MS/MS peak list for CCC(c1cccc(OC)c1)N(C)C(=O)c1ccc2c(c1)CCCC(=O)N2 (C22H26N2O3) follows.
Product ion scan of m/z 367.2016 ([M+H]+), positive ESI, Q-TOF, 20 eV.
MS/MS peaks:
{"ms2": [[121.0652,17],[149.0967,57],[219.1135,100],[367.2020,15]]}
